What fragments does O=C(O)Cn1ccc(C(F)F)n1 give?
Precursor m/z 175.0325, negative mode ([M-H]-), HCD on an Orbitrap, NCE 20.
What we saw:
111.036;100 "C5H4FN2-",131.043;35 "C5H5F2N2-",175.032;10 "C6H5F2N2O2-",91.030;6 "C5H3N2-",44.998;4 "CHO2-",117.027;4 "C4H3F2N2-"
